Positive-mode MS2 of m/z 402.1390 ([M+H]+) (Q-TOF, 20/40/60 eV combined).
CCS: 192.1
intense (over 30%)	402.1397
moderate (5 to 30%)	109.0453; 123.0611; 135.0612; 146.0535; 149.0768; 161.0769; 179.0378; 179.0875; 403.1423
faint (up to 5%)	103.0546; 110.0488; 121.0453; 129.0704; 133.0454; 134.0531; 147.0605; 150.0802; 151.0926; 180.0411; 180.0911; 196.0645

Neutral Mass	401.1306
Precursor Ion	C21H22ClFN3O2+
Fragments	179.0875 C11H12FO+, 149.0768 C10H10F+, 109.0453 C7H6F+
Diagnostic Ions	109.0453 = fluorobenzyl
Formula	C21H21ClFN3O2
Rdbe	12
Groups	amide, benzene ring, imidazole, aryl fluoride, aryl chloride
Smiles	Cn1c(CNC(=O)C2(c3cccc(F)c3)CCOCC2)nc2cccc(Cl)c21
